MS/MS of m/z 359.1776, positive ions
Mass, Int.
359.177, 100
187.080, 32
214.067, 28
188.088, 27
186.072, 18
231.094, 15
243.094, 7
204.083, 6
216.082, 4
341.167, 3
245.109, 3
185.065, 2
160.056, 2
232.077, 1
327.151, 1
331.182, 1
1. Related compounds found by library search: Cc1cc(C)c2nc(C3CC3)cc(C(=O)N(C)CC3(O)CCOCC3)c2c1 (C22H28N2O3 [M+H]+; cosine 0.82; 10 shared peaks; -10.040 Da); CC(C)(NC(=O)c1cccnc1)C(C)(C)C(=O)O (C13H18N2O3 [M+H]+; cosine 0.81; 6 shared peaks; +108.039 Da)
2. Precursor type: [M+H]+
3. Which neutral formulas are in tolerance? C20H23FN2O3 (+2.9 ppm), C17H28Cl2N4 (+3.4 ppm), C12H27FN4O5S (+4.8 ppm), C28H22 (-5.1 ppm); 65 CHNOPSFCl formulas within 10 ppm
4. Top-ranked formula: C20H23FN2O3
5. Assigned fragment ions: 341.167 C20H22FN2O2+; 243.094 C14H12FN2O+; 231.094 C13H12FN2O+; 216.082 C13H11FNO+; 214.067 C13H9FNO+; 188.088 C12H11FN+; 187.080 C12H10FN+; 186.072 C12H9FN+
6. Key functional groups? amide, alcohol, benzene ring, pyridine, aryl fluoride
7. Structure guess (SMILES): O=C(NCC1(CO)CCOCC1)c1cc(C2CC2)nc2ccc(F)cc12
8. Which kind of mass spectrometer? Bruker timsTOF Pro 2
9. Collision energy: 40 eV
10. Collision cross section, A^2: 191.4
